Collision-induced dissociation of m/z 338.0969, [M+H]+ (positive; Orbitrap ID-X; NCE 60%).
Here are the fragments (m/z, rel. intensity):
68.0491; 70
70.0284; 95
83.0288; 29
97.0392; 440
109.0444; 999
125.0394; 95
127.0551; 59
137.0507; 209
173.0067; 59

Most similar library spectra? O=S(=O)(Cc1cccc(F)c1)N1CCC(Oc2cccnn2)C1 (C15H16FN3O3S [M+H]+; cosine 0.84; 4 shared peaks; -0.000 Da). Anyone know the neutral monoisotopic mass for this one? 337.0896. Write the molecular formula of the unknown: C15H16FN3O3S. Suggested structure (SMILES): Cc1cc(F)ccc1S(=O)(=O)N1CCC(Oc2ccncn2)C1.
